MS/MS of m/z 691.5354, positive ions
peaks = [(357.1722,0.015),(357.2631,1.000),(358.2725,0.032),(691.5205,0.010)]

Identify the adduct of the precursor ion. [2M+Na]+
Which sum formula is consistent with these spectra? C19H34N4O
MS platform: Bruker timsTOF Pro 2
Which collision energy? 20 eV
CCS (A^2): 289.5
